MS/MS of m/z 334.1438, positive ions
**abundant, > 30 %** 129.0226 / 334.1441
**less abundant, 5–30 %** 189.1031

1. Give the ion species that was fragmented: [M+H]+
2. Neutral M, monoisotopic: 333.1356
3. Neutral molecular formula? C16H20ClN5O
4. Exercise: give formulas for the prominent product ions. 189.1031 C11H13N2O+, 129.0226 C5H6ClN2+
5. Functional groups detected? lactam; secondary amine; pyridine; pyrazole; aryl chloride
6. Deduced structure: CN1C(=O)CC(CNCc2c(Cl)cnn2C)C1c1ccncc1
7. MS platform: Bruker timsTOF Pro 2
8. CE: 20 eV
9. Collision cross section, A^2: 176.5
